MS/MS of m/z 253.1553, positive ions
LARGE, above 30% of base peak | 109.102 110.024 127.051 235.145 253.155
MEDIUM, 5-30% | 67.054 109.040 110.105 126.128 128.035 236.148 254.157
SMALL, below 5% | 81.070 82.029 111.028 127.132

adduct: [M+H]+
neutral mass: 252.1474
formula: C13H20N2O3
neutral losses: H2O (water) to 235.145
smiles: O=C(Cc1ccon1)NC1CCCCCC1CO
instrument: Bruker timsTOF Pro 2
collision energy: 20 eV
ccs: 155.7
